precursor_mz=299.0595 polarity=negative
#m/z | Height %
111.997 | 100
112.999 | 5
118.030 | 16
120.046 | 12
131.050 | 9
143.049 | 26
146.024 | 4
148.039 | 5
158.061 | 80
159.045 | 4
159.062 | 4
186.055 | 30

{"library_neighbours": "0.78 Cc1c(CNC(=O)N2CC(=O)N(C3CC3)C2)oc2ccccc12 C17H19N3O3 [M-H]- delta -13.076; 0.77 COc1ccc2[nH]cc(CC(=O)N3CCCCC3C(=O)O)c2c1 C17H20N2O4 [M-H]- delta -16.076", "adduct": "[M-H]-", "formula": "C16H13ClN2O2", "precursor_ion": "C16H12ClN2O2-", "smiles": "C#CCOc1cccc(CNC(=O)c2ccncc2Cl)c1", "instrument": "Bruker timsTOF Pro 2", "collision_energy": "stepped 20/40/60 eV", "ccs": "171.8"}
